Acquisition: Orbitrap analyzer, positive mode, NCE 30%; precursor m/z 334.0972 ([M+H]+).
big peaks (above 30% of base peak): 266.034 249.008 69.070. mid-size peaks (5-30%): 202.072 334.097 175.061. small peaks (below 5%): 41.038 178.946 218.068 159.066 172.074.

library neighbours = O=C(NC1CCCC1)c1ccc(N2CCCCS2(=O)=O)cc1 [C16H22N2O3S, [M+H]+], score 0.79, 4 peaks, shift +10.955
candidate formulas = C13H23Cl2F2NS (+0.9 ppm), C14H15N5O3S (+1.1 ppm), C9H18F3N5OS2 (-1.7 ppm), C11H22ClFNO5P (-2.7 ppm); 37 CHNOPSFCl formulas within 5 ppm
formula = C14H15N5O3S
fragments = 266.034 C9H8N5O3S+; 249.008 C9H5N4O3S+; 69.070 C5H9+
smiles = n1cnn2c1NS(=O)(=O)c1cc(C(=O)NC3(C)CCC3)ccc1-2
